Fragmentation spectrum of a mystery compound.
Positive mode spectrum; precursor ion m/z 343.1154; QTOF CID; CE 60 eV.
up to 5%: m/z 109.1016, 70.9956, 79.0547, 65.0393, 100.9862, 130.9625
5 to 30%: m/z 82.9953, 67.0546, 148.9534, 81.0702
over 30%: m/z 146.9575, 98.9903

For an [M+H]+ ion, the uncharged species has mass 343.1154 - 1.0073 = 342.1081 Da.
10 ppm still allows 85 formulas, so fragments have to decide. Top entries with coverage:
C12H23FN2O4S2 -0.6 ppm, 100%
C13H27O4PS2 -2.1 ppm, 95%
C15H22N2O3S2 +2.7 ppm, 99%
Parsimony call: C15H22N2O3S2 (+2.7 ppm, RDBE 6) beats C12H23FN2O4S2, which covers the fragments equally but needs more heteroatom kinds.
Interpreting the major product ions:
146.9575 C4H3O2S2+, loss of C11H20N2O
109.1016 C8H13+, loss of C7H10N2O3S2
82.9953 C4H3S+, loss of C11H20N2O3S
81.0702 C6H9+, loss of C9H14N2O3S2
67.0546 C5H7+, loss of C10H16N2O3S2
Candidate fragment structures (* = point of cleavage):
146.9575 *S(=O)(=O)c1cccs1
109.1016 *CCC1=CCCCC1
82.9953 *c1cccs1
81.0702 *C1=CCCCC1
Everything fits CC(NS(=O)(=O)c1cccs1)C(=O)NCCC1=CCCCC1, a C15H22N2O3S2 molecule.
